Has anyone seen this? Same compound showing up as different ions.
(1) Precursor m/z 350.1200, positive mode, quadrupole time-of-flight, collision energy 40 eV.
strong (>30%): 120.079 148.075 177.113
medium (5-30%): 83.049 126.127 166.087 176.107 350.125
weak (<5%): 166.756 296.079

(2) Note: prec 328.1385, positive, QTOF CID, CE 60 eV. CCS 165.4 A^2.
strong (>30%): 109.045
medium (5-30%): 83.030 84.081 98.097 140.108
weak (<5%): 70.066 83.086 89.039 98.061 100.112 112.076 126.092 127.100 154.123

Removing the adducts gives 327.1308 from 350.1200 as [M+Na]+, 327.1312 from 328.1385 as [M+H]+.
Question: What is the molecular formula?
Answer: C16H22FNO3S
Question: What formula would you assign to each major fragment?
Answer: from the [M+H]+ precursor, 140.108 C8H14NO+; 109.045 C7H6F+; 98.097 C6H12N+; 98.061 C5H8NO+; 84.081 C5H10N+
Question: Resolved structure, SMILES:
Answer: CC1CCN(C(=O)C(C)S(=O)(=O)Cc2cccc(F)c2)CC1
